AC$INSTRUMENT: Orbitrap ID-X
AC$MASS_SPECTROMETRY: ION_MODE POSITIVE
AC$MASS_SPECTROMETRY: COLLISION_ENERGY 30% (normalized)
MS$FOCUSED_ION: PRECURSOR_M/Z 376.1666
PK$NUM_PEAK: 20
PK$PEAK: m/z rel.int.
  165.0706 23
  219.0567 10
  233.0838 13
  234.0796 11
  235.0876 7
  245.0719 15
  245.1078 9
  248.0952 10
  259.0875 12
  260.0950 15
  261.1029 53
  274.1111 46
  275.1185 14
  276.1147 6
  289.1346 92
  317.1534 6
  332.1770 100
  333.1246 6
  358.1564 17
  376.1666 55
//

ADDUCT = [M+H]+
NEUTRAL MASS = 375.1594
CANDIDATE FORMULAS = C19H22FN3O4 (-0.3 ppm), C15H26F4NO3P (+1.8 ppm), C22H21N3O3 (+2.8 ppm); 44 CHNOPSFCl formulas within 5 ppm
FORMULA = C19H22FN3O4
CLASS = Quinoline carboxylic acids
NAME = Gatifloxacin
SMILES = COc1c(N2CCNC(C)C2)c(F)cc2c(=O)c(C(=O)O)cn(C3CC3)c12
